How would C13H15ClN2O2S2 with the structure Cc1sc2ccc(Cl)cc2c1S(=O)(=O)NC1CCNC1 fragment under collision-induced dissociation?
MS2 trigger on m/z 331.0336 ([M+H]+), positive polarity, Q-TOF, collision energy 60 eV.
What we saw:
- strong (> 30 %): 180.988 134.019 146.019 [C9H6S+] 196.983 145.011 [C9H5S+] 142.972 125.016 [C7H6Cl+]
- medium (5–30 %): 102.047 133.012 [C8H5S+] 137.016 167.980 [C8H5ClS+] 168.988 [C8H6ClS+] 149.016 154.973 101.040
- weak (≤ 5 %): 89.039
